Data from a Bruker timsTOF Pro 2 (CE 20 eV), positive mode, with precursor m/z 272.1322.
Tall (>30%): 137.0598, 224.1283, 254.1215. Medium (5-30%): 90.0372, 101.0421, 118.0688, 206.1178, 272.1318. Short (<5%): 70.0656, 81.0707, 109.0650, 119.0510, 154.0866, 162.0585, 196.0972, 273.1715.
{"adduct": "[M+H]+", "formula": "C13H21NO3S", "precursor_ion": "C13H22NO3S+", "smiles": "O=C(NC(CO)CCSC)c1occc1C(C)C"}
